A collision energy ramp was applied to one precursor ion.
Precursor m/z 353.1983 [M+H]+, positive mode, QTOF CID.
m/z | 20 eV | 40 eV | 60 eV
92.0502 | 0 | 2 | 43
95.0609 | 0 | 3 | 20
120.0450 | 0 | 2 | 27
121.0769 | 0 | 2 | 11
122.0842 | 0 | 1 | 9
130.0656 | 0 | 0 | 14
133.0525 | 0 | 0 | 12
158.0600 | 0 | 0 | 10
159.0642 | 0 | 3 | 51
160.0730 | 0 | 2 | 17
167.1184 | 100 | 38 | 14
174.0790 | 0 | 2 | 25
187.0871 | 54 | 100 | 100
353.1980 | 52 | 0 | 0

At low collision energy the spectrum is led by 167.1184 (C9H15N2O+); at high energy, 187.0871 (C11H11N2O+) takes over.
{"fragments": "187.0871 C11H11N2O+; 174.0790 C10H10N2O+; 167.1184 C9H15N2O+; 158.0600 C10H8NO+; 130.0656 C9H8N+; 121.0769 C7H9N2+; 120.0450 C7H6NO+; 95.0609 C5H7N2+", "formula": "C20H24N4O2", "smiles": "Cn1nccc1C1OCCCC1CNc1ccc2nc(C3CC3)oc2c1"}
